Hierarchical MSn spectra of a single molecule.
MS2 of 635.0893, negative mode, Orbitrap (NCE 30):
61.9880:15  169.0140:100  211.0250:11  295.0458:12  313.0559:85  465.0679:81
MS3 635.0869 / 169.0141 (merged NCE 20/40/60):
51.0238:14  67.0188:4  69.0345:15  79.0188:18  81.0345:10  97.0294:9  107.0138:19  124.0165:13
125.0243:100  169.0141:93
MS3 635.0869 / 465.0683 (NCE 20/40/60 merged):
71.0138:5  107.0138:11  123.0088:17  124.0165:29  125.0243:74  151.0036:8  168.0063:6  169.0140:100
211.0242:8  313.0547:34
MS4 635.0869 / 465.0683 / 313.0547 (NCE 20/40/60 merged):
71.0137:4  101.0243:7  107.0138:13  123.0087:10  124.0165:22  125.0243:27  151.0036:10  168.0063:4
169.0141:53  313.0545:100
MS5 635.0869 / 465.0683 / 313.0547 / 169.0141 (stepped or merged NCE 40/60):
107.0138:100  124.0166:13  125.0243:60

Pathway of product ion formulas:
C27H23O18-, minus C20H18O13 gives C7H5O5-
C27H23O18-, minus C7H6O5 gives C20H17O13-, minus C7H4O4 gives C13H13O9-, minus C6H8O4 gives C7H5O5-
adduct	[M-H]-
formula	C27H24O18
smiles	O=C(OCC1OC(OC(=O)c2cc(O)c(O)c(O)c2)C(OC(=O)c2cc(O)c(O)c(O)c2)C(O)C1O)c1cc(O)c(O)c(O)c1
name	1,2,6-Trigalloylglucose
